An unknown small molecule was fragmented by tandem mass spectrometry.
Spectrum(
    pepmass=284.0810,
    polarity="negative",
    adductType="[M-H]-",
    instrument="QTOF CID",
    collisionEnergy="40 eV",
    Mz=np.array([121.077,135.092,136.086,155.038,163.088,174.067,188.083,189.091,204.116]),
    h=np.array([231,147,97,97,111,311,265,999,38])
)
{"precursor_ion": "C12H15ClN3O3-", "fragments": "188.083 C10H10N3O-; 174.067 C9H8N3O-; 121.077 C7H9N2-", "formula": "C12H16ClN3O3", "smiles": "CC(C)c1ncc(Cl)c(C(=O)NC(C)(C)C(=O)O)n1"}
